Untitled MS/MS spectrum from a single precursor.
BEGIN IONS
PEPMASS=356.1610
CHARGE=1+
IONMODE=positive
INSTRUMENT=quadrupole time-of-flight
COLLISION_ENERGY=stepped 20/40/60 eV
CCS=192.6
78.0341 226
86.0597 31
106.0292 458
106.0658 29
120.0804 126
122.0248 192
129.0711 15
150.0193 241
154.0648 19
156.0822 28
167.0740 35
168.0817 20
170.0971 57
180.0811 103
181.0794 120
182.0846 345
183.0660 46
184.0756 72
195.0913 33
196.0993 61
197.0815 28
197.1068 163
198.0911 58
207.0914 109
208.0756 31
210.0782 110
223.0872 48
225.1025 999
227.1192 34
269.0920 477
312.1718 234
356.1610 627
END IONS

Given [M+H]+, one obtains M = 356.1610 - 1.0073 = 355.1537 Da.
The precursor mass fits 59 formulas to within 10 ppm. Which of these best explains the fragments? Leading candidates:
C19H21N3O4 +1.5 ppm, 97%
C17H26NO5P -3.2 ppm, 77%
C18H26ClNO4 -3.7 ppm, 77%
C13H22N7O3P +4.4 ppm, 95%
C12H18FN9O3 +5.8 ppm, 98%
Result: C19H21N3O4 (+1.5 ppm, RDBE 11). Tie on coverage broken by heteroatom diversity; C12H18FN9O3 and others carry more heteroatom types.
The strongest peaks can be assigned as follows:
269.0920 C15H13N2O3+, loss of morpholine (C4H9NO)
225.1025 C14H13N2O+, loss of C5H9NO3
182.0846 C12H10N2+, loss of C7H12NO4
150.0193 C7H4NO3+, loss of C12H18N2O
106.0292 C6H4NO+, loss of C13H18N2O3
Substructure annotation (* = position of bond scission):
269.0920 *Cc1ccc(C)c(NC(=O)c2ccc(C(=O)O)nc2)c1
225.1025 *Cc1ccc(C)c(NC(=O)c2ccc(*)nc2)c1
150.0193 *C(=O)c1ccc(C(=O)O)nc1
The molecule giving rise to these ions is Cc1ccc(CN2CCOCC2)cc1NC(=O)c1ccc(C(=O)O)nc1 (C19H21N3O4).
